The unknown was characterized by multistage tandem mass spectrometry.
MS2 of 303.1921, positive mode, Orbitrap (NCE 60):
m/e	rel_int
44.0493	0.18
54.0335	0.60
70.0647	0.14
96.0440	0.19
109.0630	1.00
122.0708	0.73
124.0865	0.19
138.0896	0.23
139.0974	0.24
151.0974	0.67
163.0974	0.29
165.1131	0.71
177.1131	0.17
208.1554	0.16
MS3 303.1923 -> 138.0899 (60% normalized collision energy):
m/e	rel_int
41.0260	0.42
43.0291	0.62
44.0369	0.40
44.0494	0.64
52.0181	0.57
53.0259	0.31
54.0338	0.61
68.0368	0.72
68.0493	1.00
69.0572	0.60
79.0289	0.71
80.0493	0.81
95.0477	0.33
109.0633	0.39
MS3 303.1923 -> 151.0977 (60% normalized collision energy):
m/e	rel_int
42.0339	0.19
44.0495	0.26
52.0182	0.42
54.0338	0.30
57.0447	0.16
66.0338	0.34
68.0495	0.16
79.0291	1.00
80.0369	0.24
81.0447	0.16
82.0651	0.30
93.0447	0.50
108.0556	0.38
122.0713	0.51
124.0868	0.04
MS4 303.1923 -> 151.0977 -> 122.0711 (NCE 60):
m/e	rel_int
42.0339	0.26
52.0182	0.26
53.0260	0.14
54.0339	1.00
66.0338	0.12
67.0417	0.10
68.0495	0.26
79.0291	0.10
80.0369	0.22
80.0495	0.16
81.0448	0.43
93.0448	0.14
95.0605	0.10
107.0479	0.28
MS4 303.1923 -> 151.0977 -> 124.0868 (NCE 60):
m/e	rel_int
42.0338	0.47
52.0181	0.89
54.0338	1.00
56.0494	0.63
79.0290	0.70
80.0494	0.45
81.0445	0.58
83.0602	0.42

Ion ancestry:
C15H23N6O+ -(C9H13N2O)-> C6H10N4+
C15H23N6O+ -(C8H12N2O)-> C7H11N4+ -(CH3N)-> C6H8N3+
C15H23N6O+ -(C8H12N2O)-> C7H11N4+ -(CHN)-> C6H10N3+
Adduct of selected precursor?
[M+H]+
Composition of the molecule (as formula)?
C15H22N6O
Identity:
N,N-dimethyl-6-{4-[(5-methyl-1,2-oxazol-4-yl)methyl]piperazin-1-yl}pyridazin-3-amine
2D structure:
Cc1oncc1CN1CCN(c2ccc(N(C)C)nn2)CC1
